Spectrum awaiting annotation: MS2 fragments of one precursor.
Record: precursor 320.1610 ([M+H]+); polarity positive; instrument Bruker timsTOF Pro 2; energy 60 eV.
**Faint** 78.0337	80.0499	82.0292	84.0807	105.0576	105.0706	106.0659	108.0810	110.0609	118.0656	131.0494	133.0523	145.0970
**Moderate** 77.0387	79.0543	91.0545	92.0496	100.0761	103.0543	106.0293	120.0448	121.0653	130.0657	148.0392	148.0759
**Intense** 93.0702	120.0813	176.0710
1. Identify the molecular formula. C16H21N3O4
2. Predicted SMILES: NC(=O)C1(O)CCCN(C(=O)c2cc3c([nH]c2=O)CCCC3)C1
